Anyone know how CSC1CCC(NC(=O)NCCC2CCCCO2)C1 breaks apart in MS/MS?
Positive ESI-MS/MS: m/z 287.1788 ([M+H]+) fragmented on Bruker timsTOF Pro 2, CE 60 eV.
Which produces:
strong (>30%): 67.055 [C5H7+] 93.070 [C7H9+] 95.086 [C7H11+] 115.058 [C6H11S+]
medium (5-30%): 65.039 [C5H5+] 71.050 [C4H7O+] 79.055 [C6H7+] 84.081 [C5H10N+] 91.055 98.097 [C6H12N+] 113.098 [C7H13O+] 130.124 [C7H16NO+]
Collision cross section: 171.3
